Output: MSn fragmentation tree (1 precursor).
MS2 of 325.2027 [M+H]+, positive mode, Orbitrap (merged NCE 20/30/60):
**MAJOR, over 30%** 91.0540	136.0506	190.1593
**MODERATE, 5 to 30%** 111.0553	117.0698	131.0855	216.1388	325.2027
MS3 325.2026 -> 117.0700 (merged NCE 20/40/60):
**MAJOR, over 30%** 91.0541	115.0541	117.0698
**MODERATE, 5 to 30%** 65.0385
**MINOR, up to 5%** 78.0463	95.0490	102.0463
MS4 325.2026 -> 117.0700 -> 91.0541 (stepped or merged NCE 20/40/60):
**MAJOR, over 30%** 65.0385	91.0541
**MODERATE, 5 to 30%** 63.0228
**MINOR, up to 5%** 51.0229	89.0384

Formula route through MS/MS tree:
C19H25N4O+ -(C10H16N4O)-> C9H9+ -(C2H2)-> C7H7+
FORMULA	C19H24N4O
NAME	N-(3-methylpyridazin-4-yl)-4-(2-phenylethyl)piperidine-1-carboxamide
SMILES	Cc1nnccc1NC(=O)N1CCC(CCc2ccccc2)CC1
